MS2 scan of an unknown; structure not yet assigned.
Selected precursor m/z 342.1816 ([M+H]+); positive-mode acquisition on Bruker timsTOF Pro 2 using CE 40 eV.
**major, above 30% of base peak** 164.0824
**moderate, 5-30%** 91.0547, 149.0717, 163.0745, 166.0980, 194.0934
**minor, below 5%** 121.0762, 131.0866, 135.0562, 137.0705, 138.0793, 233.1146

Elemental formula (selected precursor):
C19H24N3O3+
Which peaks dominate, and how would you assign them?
194.0934 C9H12N3O2+; 164.0824 C8H10N3O+; 91.0547 C7H7+
Proposed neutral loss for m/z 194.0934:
C10H12O
Provide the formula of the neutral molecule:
C19H23N3O3
In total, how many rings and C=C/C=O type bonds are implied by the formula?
10
Functional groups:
amide, alcohol, benzene ring
Propose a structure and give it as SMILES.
Cn1nc2c(cc1=O)CN(C(=O)C(C)(O)CCc1ccccc1)CC2
